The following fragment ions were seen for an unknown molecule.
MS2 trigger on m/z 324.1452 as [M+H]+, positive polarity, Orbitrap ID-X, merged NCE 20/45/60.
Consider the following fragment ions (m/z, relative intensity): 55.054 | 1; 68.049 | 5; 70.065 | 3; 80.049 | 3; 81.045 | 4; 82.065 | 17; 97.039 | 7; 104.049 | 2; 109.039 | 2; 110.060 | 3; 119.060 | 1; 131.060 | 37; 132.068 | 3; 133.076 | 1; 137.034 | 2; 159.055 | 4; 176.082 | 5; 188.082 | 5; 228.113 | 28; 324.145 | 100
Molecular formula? C17H17N5O2
SMILES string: O=C(Cn1cnc2ccccc21)N1CCC(Oc2cnccn2)C1
